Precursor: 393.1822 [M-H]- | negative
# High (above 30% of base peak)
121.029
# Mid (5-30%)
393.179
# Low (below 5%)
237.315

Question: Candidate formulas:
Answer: C23H26N2O4 (+0.6 ppm), C11H26F4N8OS (+2.1 ppm), C20H27FN2O5 (-2.3 ppm), C24H27FN2S (+4.0 ppm), C13H27ClF4N6O (+6.0 ppm); 90 CHNOPSFCl formulas within 10 ppm
Question: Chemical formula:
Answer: C23H26N2O4
Question: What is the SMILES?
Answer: Cc1cc(C)c(N2CC(C(=O)N3CCOc4cc(O)ccc4C3)CC2=O)c(C)c1
Question: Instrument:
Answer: Bruker timsTOF Pro 2
Question: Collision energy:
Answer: 20 eV
Question: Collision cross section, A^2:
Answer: 210.6
